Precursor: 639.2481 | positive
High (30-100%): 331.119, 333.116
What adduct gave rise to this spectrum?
[2M+Na]+
Mass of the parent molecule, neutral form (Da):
308.1292
Predicted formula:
C16H21ClN2O2
Proposed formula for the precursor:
C32H42Cl2N4NaO4+
Instrument:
Bruker timsTOF Pro 2
Which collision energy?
40 eV
CCS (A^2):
238.6
